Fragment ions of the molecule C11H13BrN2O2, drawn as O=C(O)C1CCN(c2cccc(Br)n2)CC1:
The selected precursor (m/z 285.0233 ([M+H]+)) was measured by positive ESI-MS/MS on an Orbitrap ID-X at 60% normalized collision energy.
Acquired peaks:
(55.0542,8); (105.0446,12); (131.0603,7); (173.9550,6); (184.9709,100); (210.9866,19); (237.0023,7); (239.0179,9)
